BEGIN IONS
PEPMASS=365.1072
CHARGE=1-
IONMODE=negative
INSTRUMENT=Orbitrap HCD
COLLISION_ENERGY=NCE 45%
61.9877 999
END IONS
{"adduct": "[M+Cl]-", "neutral_mass": "330.1380", "candidate_formulas": "C18H19FN2O3 (-0.5 ppm), C13H22F4N2OS (-3.3 ppm), C11H16F2N8O2 (+4.2 ppm); 30 CHNOPSFCl formulas within 5 ppm", "formula": "C18H19FN2O3", "groups": "amide; methoxy; benzene ring; pyridine; aryl fluoride", "smiles": "COc1cc(=O)n2c(c1C(=O)NCc1ccc(F)cc1)CCCC2"}
